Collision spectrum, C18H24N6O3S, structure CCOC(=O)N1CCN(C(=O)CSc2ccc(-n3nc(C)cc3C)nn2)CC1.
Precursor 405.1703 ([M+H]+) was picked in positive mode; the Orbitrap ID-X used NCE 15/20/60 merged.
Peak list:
Ion m/z:
97.076, 191.064, 192.059, 219.070, 247.065
I:
7, 3, 7, 47, 100
